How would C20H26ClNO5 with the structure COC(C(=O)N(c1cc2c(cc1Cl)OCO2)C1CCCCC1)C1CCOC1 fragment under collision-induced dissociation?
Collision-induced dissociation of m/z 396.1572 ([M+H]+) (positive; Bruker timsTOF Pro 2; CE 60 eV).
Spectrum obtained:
peak_list = [
    (83.050, 47, "C5H7O+"),
    (83.086, 4, "C6H11+"),
    (85.065, 100, "C5H9O+"),
    (136.040, 5, "C7H6NO2+"),
    (137.047, 7, "C7H7NO2+"),
    (142.005, 4, "C6H5ClNO+"),
    (142.990, 9, "C6H4ClO2+"),
    (149.047, 4),
    (164.034, 12, "C8H6NO3+"),
    (170.001, 71, "C7H5ClNO2+"),
    (172.016, 7, "C7H7ClNO2+"),
    (174.055, 9, "C10H8NO2+"),
    (176.035, 13, "C9H6NO3+"),
    (177.042, 11, "C9H7NO3+"),
    (182.000, 9, "C8H5ClNO2+"),
    (184.017, 27, "C8H7ClNO2+"),
    (200.071, 5, "C12H10NO2+"),
    (202.050, 4, "C11H8NO3+"),
    (216.067, 5, "C12H10NO3+"),
    (217.073, 4, "C12H11NO3+")
]
